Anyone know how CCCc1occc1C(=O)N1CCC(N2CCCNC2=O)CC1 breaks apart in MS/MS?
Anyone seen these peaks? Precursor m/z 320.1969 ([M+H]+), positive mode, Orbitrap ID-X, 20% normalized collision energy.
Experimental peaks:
strong (>30%): 137.0598 [C8H9O2+] 166.1341 [C9H16N3+] 320.1971 [C17H26N3O3+]
medium (5-30%): 210.1239 [C10H16N3O2+] 220.1336 [C13H18NO2+]
weak (<5%): 134.0600 [C8H8NO+] 194.0735 82.0652 [C5H8N+] 101.0710 [C4H9N2O+]
